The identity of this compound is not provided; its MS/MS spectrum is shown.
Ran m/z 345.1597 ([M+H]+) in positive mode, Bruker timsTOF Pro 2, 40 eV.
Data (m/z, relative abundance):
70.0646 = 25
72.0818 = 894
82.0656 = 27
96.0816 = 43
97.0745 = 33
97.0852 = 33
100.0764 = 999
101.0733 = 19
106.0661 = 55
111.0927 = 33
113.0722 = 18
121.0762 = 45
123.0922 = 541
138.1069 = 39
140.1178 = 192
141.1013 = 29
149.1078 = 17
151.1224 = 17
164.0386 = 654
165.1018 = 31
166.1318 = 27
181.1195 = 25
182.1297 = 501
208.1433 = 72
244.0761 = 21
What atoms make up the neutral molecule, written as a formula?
C14H24N4O4S
Detected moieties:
amide; sulfonamide; piperidine
Proposed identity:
N,N-dimethyl-2-({3-[(5-methyl-1,2,4-oxadiazol-3-yl)methyl]piperidin-1-yl}sulfonyl)propanamide
Identify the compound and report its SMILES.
Cc1nc(CC2CCCN(S(=O)(=O)C(C)C(=O)N(C)C)C2)no1
